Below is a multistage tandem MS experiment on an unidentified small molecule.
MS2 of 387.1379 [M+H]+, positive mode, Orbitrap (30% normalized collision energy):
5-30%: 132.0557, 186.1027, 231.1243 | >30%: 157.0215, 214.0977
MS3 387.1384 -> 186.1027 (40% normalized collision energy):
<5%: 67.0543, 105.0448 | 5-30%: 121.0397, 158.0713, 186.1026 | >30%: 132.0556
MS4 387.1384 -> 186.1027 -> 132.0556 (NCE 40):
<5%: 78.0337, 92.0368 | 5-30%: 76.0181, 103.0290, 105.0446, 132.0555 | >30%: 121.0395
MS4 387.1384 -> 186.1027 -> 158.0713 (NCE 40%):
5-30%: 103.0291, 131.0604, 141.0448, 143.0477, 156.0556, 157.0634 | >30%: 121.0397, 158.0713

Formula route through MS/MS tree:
C20H21ClFN4O+ -(C9H9ClFNO)-> C11H12N3+ -(C4H6)-> C7H6N3+
C20H21ClFN4O+ -(C9H9ClFNO)-> C11H12N3+ -(C2H4)-> C9H8N3+
FORMULA	C20H20ClFN4O
SMILES	c1cc(C#N)cnc1N1CCC(C(=O)NC(C)c2ccc(Cl)c(F)c2)CC1
